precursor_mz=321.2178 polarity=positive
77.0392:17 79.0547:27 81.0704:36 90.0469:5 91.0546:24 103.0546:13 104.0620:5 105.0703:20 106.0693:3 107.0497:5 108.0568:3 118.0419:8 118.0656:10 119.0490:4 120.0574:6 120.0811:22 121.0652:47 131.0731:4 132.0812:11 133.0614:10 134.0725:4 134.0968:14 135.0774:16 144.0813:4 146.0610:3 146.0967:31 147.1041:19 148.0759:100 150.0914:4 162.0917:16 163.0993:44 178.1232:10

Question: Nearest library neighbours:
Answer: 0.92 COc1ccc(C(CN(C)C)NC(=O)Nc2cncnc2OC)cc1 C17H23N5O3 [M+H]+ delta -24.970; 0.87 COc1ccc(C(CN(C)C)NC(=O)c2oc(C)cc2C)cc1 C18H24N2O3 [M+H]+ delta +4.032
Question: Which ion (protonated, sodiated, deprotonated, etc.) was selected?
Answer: [M+H]+
Question: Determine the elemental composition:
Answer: C18H28N2O3
Question: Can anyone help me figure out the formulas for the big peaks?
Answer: 163.0993 C10H13NO+, 148.0759 C9H10NO+, 146.0967 C10H12N+, 121.0652 C8H9O+, 120.0811 C8H10N+, 91.0546 C7H7+, 81.0704 C6H9+, 79.0547 C6H7+
Question: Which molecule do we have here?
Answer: N-[2-(dimethylamino)-1-(4-methoxyphenyl)ethyl]-4-hydroxycyclohexane-1-carboxamide
Question: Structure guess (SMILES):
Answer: COc1ccc(C(CN(C)C)NC(=O)C2CCC(O)CC2)cc1
Question: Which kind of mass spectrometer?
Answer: Bruker timsTOF Pro 2
Question: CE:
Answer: 60 eV
Question: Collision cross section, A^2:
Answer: 187.2
